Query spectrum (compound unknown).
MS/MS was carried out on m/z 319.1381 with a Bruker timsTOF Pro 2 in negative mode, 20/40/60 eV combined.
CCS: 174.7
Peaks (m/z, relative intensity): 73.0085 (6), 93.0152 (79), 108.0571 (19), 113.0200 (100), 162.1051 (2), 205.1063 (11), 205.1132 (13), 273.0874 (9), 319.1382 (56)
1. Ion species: [M-H]-
2. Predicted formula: C16H18F2N4O
3. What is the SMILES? CC(C)C(NC(=O)c1cc(F)ccc1F)c1nnc2n1CCC2
